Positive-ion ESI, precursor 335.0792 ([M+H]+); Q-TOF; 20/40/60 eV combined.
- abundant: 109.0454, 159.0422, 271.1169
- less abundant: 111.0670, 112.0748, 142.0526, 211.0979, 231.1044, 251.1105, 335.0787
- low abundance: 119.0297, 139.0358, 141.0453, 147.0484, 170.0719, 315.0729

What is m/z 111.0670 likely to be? C4H7N4+. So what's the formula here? C12H13F3N4O2S. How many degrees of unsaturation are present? 7. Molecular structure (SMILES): Cc1nc(NS(=O)(=O)Cc2ccccc2C(F)(F)F)n(C)n1.
